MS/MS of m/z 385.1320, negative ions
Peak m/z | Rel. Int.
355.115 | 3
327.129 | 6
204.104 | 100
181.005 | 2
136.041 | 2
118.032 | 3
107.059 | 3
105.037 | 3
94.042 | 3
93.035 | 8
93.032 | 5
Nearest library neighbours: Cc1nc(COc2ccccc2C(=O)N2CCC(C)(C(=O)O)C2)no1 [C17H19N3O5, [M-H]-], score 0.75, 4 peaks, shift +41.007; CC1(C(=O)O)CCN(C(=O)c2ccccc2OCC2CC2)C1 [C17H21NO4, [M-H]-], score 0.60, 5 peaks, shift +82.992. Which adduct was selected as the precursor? [M-H]-. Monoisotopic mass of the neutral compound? 386.1397. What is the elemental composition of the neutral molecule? C21H23ClN2O3. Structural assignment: O=C(COc1ccccc1C(=O)N1CCCCC1)NCc1cccc(Cl)c1. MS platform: Bruker timsTOF Pro 2. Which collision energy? stepped 20/40/60 eV. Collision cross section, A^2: 192.4.
